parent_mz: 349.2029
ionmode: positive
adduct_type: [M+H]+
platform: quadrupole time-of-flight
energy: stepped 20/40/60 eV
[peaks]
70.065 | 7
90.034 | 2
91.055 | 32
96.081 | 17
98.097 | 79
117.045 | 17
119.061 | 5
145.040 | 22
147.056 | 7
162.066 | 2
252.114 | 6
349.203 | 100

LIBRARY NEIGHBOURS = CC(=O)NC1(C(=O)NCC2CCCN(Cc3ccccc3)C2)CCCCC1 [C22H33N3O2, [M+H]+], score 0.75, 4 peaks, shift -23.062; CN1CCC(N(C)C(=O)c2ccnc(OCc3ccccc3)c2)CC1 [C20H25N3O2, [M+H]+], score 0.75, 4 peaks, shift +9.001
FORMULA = C21H24N4O
FRAGMENTS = 145.040 C8H5N2O+; 98.097 C6H12N+; 91.055 C7H7+
RDBE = 12
GROUPS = amide; tertiary amine; benzene ring; pyridine; piperidine; imidazole
SMILES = CN1CCC(N(Cc2ccccc2)C(=O)c2ccc3nccn3c2)CC1
NAME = N-benzyl-N-(1-methylpiperidin-4-yl)imidazo[1,2-a]pyridine-6-carboxamide
